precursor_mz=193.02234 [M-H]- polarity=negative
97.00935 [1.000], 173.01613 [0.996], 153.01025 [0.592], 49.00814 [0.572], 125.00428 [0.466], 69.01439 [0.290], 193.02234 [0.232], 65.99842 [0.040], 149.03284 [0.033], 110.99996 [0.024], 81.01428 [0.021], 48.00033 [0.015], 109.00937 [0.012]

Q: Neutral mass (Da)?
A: 194.0303
Q: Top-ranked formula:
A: C6H5F3N2O2
Q: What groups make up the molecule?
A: carboxylic acid, pyrazole, trifluoromethyl
Q: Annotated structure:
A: Cc1[nH]nc(C(F)(F)F)c1C(=O)O
Q: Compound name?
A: 5-methyl-3-(trifluoromethyl)-1H-pyrazole-4-carboxylic acid
Q: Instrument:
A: Orbitrap ID-X, MSn scans merged into one pseudo-MS2
Q: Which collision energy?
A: stepped or merged NCE 15/20/30/40/60
